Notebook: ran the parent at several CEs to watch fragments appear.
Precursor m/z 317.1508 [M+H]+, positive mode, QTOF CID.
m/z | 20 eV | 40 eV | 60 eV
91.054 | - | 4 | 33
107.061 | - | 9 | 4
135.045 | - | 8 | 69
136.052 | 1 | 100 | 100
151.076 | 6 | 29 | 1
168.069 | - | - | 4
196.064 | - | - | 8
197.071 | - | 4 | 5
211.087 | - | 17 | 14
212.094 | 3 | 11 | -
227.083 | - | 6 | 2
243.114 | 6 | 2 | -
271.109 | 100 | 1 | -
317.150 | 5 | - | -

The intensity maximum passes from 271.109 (C15H15N2O3+) at low energy to 136.052 (C8H8O2+) at high energy.
Q: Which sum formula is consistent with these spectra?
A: C17H20N2O4
Q: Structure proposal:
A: CCOC(=O)c1ccc(NCc2cccc(OC)c2OC)cn1
